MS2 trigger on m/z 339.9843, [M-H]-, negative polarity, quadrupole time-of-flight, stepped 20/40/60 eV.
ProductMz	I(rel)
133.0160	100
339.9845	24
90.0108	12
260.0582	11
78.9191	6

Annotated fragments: 260.0582 C14H6N5O-, 133.0160 C5HN4O-, 90.0108 C4N3-. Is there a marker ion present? 78.9191 = bromide. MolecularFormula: C14H8BrN5O. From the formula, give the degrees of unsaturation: 13. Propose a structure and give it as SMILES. O=C(Nc1[nH]ncc1C#N)c1nc2ccccc2cc1Br.
